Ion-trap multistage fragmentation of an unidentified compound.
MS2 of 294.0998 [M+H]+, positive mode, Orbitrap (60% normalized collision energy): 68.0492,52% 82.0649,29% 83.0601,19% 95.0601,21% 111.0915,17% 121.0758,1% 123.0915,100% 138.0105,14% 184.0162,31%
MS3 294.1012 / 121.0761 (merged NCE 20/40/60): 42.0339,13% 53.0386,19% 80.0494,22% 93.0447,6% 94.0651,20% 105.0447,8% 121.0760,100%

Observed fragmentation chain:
C14H17ClN3O2+, minus C7H8ClNO2 gives C7H9N2+
Formula: C14H16ClN3O2. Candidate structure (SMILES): CCc1nn(C)cc1CNc1ccc(Cl)c(C(=O)O)c1. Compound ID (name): 2-chloro-5-{[(3-ethyl-1-methyl-1H-pyrazol-4-yl)methyl]amino}benzoic acid.
